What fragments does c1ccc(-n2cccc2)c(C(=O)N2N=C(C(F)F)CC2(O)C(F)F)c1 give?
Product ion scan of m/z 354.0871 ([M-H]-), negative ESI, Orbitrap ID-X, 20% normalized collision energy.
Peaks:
+ (below 5%) | 142.066, 145.021, 186.055, 314.074
++ (5-30%) | 117.015, 167.023, 334.080
+++ (above 30% of base peak) | 286.068, 354.086
